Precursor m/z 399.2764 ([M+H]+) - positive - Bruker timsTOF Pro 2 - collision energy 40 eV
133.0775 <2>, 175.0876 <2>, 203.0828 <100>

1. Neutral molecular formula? C23H34N4O2
2. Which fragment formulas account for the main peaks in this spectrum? 203.0828 C11H11N2O2+
3. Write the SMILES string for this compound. CN1CCC(=O)Nc2cc(C(=O)N3CCCN(CC4CCCCC4)CC3)ccc21
